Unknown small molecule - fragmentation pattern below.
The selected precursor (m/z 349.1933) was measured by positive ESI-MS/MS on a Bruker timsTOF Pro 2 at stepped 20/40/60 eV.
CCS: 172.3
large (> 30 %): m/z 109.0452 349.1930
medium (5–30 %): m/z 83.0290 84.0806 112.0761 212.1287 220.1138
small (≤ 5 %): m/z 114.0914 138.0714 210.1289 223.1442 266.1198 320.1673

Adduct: [M+H]+
Formula: C19H25FN2O3
Smiles: CC1(C(=O)N2CCCC(OCc3ccccc3F)C2)CCC(=O)NC1
